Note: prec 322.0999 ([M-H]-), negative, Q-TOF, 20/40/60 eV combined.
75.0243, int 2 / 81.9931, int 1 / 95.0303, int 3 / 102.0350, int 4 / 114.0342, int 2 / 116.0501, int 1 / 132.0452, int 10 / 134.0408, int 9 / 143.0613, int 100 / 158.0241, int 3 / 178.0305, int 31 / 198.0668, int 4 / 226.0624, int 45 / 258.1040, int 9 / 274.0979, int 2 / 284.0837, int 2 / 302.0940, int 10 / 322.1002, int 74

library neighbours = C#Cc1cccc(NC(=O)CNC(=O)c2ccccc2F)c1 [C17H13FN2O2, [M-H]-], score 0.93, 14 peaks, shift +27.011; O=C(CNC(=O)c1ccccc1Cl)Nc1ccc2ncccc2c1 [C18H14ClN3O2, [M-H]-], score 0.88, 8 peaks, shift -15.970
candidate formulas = C18H14FN3O2 (+0.5 ppm), C8H20F3N5OS2 (+3.2 ppm), C14H23Cl2NO3 (+5.2 ppm); 53 CHNOPSFCl formulas within 10 ppm
formula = C18H14FN3O2
groups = amide; benzene ring; pyridine; aryl fluoride
smiles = O=C(CNC(=O)c1ccccc1F)Nc1ccc2ncccc2c1
